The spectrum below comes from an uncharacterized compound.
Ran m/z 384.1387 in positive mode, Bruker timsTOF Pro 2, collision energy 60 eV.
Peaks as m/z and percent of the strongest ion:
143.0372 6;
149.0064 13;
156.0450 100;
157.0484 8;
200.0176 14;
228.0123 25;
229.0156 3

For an [M+H]+ ion, the uncharged species has mass 384.1387 - 1.0073 = 383.1314 Da.
Elemental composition C20H21N3O3S (+2.8 ppm, RDBE 12), picked from 112 formulas within 10 ppm.
Fragment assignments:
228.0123 C12H6NO2S+, loss of C8H16N2O
200.0176 C11H6NOS+, loss of C9H16N2O2
Candidate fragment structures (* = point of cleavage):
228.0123 *C(=O)c1csc(-c2cc3ccccc3o2)n1
200.0176 *c1csc(-c2cc3ccccc3o2)n1
Taken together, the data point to CCNC(=O)C1CCN(C(=O)c2csc(-c3cc4ccccc4o3)n2)CC1 (C20H21N3O3S).
